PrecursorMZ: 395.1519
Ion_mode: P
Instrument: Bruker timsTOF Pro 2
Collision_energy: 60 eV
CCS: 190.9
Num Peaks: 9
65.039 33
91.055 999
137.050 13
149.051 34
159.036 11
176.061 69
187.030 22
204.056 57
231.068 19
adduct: [M+H]+
formula: C21H19FN4O3
fragments: 91.055 C7H7+
rdbe: 14
smiles: O=c1c2cnn(-c3ccc(F)cc3)c2ncn1CC(O)COCc1ccccc1
